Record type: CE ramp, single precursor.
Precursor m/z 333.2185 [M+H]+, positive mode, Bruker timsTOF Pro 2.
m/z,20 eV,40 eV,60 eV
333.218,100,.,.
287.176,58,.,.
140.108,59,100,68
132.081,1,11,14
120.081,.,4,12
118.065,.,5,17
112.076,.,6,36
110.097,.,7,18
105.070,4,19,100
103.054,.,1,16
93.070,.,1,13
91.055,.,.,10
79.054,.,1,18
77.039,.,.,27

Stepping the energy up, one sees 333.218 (C19H29N2O3+) lose its lead to 105.070 (C8H9+).
fragments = 287.176 C17H23N2O2+, 140.108 C8H14NO+, 132.081 C9H10N+, 120.081 C8H10N+, 118.065 C8H8N+, 112.076 C6H10NO+, 110.097 C7H12N+, 105.070 C8H9+
formula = C19H28N2O3
smiles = CCOCc1ccccc1CNC(=O)CN1CCOC2(CCC2)C1
